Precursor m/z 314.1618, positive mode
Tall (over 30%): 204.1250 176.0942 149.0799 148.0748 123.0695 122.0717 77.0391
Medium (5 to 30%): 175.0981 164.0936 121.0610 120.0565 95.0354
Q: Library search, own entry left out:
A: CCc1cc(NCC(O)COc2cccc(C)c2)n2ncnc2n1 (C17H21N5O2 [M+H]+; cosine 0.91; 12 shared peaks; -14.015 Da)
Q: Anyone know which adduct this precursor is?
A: [M+H]+
Q: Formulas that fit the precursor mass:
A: C13H28FNO2S2 (-0.1 ppm), C16H19N5O2 (+2.1 ppm), C11H20ClN9 (+4.8 ppm), C11H25FN3O4P (-6.9 ppm), C13H23N5O2S (-8.7 ppm); 28 CHNOPSFCl formulas within 10 ppm
Q: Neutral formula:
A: C16H19N5O2
Q: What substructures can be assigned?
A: alcohol, benzene ring, pyrimidine
Q: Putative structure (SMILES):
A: CCc1cc(NCC(O)COc2ccccc2)n2ncnc2n1
Q: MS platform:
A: Bruker timsTOF Pro 2
Q: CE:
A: 60 eV
Q: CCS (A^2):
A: 174.4
